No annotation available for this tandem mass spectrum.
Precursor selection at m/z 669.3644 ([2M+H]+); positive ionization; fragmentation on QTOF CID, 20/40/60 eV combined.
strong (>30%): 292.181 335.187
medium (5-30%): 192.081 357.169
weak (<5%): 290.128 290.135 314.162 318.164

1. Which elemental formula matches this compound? C20H22N4O
2. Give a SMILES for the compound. N#Cc1ccccc1-c1ccc(CN2CCCN(C(N)=O)CC2)cc1
3. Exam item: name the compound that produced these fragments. 4-({2'-cyano-[1,1'-biphenyl]-4-yl}methyl)-1,4-diazepane-1-carboxamide
